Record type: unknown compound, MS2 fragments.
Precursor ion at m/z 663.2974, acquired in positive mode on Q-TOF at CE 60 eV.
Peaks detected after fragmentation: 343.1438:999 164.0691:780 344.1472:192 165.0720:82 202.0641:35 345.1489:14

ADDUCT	[2M+Na]+
NEUTRAL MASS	320.1536
PRECURSOR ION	C34H42F2N4NaO6+
FRAGMENTS	202.0641 C10H10FNNaO+; 164.0691 C7H11NNaO2+
FORMULA	C17H21FN2O3
GROUPS	amide; alcohol; benzene ring; piperidine; aryl fluoride
SMILES	CC(=O)N1CCCC(O)(C(=O)N2CCc3cccc(F)c3C2)C1
